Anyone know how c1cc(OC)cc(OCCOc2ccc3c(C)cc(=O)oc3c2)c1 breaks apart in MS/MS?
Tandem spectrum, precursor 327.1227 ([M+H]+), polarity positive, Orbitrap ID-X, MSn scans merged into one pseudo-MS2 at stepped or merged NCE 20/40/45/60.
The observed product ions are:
high [30-100%] | 177.0545 [C10H9O3+], 327.1223 [C19H19O5+]
mid [5-30%] | 65.0385 [C5H5+], 68.9970, 77.0384 [C6H5+], 91.0541 [C7H7+], 95.0489 [C6H7O+], 103.0540 [C8H7+], 105.0697 [C8H9+], 121.0646 [C8H9O+], 123.0802 [C8H11O+], 125.0594 [C7H9O2+], 151.0752 [C9H11O2+], 203.0701 [C12H11O3+]
low [0-5%] | 79.0540 [C6H7+], 93.0697 [C7H9+], 108.0567 [C7H8O+], 110.0361 [C6H6O2+], 148.0517 [C9H8O2+], 175.0752 [C11H11O2+]
